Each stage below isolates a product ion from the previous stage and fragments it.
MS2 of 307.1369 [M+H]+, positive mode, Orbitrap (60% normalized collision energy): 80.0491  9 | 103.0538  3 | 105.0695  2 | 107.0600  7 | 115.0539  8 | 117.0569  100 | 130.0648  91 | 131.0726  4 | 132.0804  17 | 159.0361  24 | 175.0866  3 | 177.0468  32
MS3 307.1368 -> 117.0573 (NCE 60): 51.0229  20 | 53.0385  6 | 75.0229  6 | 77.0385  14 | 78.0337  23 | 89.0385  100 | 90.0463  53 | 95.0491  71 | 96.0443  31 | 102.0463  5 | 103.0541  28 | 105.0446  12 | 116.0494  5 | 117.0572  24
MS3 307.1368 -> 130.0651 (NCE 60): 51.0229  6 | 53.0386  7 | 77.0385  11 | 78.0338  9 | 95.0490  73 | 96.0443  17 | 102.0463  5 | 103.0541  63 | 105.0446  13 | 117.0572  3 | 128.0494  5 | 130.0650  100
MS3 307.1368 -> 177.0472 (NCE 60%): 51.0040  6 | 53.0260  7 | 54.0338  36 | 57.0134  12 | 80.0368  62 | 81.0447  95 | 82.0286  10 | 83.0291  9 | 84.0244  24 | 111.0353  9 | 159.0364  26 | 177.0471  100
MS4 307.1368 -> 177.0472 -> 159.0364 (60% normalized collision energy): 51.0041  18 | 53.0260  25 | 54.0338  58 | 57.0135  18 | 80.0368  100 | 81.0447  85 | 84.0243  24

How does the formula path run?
C15H17F2N4O+ -(C6H9F2N3O)-> C9H8N+
Anyone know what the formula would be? C15H16F2N4O
Resolved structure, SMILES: Cn1nc(C(=O)NC(c2cccnc2)C2CC2)cc1C(F)F
